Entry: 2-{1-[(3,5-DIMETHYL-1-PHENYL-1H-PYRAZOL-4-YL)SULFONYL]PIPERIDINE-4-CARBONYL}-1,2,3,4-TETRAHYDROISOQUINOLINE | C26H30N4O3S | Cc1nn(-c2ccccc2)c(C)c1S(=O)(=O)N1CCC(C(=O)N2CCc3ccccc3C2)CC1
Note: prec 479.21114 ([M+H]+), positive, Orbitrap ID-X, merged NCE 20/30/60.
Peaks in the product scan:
307.11101 100 C15H19N2O3S+
118.06484 58 C8H8N+
235.05350 46 C11H11N2O2S+
82.06490 44 C5H8N+
479.20876 34 C26H31N4O3S+
134.09618 23 C9H12N+
318.12693 21 C16H20N3O2S+
346.12147 15 C17H20N3O3S+
171.09153 11 C11H11N2+
132.08056 8 C9H10N+
106.06490 8 C7H8N+
279.11613 7 C14H19N2O2S+
243.14889 5 C15H19N2O+
84.08056 5 C5H10N+
95.04894 3 C6H7O+
227.15407 2 C15H19N2+
